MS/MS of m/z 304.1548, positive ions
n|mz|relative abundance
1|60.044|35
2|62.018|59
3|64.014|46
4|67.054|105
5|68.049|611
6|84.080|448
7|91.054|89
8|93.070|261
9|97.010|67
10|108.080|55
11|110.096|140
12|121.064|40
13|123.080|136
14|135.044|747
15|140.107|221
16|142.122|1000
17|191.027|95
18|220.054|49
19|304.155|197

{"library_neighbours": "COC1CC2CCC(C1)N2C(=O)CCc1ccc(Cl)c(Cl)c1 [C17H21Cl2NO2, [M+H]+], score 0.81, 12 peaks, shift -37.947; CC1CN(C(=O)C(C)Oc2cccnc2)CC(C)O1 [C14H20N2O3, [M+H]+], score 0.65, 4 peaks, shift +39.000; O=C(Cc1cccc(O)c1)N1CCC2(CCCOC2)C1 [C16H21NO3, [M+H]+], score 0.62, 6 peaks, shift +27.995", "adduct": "[M+H]+", "candidate_formulas": "C10H21N7O2S (-0.7 ppm), C17H21NO4 (+1.5 ppm), C15H23F2NOS (+2.2 ppm), C12H22ClN5O2 (+4.4 ppm); 11 CHNOPSFCl formulas within 5 ppm", "formula": "C17H21NO4", "fragments": "142.122 C8H16NO+, 140.107 C8H14NO+, 135.044 C8H7O2+, 123.080 C8H11O+, 110.096 C7H12N+, 93.070 C7H9+, 84.080 C5H10N+, 68.049 C4H6N+", "diagnostic_ions": "135.044 = methylenedioxybenzyl or methoxybenzoyl; 91.054 = benzyl/tropylium; 84.080 = tetrahydropyridinium (piperidine type)", "smiles": "COC1CC2CCC(C1)N2C(=O)Cc1ccc2c(c1)OCO2", "instrument": "Orbitrap ID-X", "collision_energy": "NCE 45"}
